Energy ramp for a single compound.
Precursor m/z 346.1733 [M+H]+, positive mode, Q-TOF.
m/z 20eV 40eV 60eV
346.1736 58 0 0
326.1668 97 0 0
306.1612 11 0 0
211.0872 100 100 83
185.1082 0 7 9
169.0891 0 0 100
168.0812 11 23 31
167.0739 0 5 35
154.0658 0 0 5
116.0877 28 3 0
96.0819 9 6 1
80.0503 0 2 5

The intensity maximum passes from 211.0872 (C13H11N2O+) at low energy to 169.0891 (C12H11N+) at high energy.
Q: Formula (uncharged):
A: C19H21F2N3O
Q: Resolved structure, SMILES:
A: c1ccc(CNC(=O)NCC2C(C)(C)C2(F)F)cc1-c1cccnc1
Q: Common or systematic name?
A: 3-[(2,2-difluoro-3,3-dimethylcyclopropyl)methyl]-1-{[3-(pyridin-3-yl)phenyl]methyl}urea
